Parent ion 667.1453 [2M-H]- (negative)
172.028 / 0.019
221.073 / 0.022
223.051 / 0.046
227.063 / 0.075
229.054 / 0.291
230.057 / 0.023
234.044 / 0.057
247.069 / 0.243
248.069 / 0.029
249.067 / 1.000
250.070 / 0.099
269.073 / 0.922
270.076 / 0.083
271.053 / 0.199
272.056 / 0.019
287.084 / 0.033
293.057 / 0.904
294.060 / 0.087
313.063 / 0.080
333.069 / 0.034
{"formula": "C16H12F2N2O4", "fragments": "313.063 C16H10FN2O4-, 293.057 C16H9N2O4-, 271.053 C14H8FN2O3-, 269.073 C15H10FN2O2-, 249.067 C15H9N2O2-", "smiles": "CC(=O)Nc1cc(NC(=O)c2cccc(C(=O)O)c2)c(F)cc1F", "instrument": "Bruker timsTOF Pro 2", "collision_energy": "60 eV", "ccs": "247.6"}
